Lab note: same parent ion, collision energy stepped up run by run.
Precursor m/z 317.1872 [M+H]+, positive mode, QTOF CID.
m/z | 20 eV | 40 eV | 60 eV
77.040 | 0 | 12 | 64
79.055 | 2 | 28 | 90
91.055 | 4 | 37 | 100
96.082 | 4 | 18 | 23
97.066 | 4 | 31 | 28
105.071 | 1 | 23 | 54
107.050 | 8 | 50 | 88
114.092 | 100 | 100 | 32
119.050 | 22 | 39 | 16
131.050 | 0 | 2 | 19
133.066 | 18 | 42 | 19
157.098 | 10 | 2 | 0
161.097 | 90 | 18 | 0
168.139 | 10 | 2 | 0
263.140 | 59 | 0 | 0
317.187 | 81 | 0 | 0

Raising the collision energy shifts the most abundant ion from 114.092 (C6H12NO+) to 91.055 (C7H7+).
Question: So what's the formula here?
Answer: C18H24N2O3
Question: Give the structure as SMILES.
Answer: O=C(NCc1ccccc1OCC1CC1)NC1CC2CCC1O2
